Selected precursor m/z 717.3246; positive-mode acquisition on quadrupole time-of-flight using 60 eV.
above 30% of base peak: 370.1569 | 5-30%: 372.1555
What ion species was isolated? [2M+Na]+. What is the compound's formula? C18H25N3O2S.
